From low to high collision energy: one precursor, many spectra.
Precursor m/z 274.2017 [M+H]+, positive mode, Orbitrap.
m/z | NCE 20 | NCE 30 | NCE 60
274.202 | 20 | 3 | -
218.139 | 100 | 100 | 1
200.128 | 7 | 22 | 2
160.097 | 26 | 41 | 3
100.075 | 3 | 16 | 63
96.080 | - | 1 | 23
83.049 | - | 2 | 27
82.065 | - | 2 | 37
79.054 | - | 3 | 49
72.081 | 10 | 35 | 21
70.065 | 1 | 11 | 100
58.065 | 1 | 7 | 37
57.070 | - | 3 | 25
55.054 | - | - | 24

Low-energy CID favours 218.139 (C10H20NO4+), whereas high-energy CID favours 70.065 (C4H8N+).
FRAGMENTS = 218.139 C10H20NO4+, 200.128 C10H18NO3+, 160.097 C7H14NO3+, 100.075 C5H10NO+, 96.080 C6H10N+, 83.049 C5H7O+, 82.065 C5H8N+, 79.054 C6H7+
FORMULA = C14H27NO4
SMILES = CC(C)(C)OC(=O)CC1CC(CCN)OC(C)(C)O1
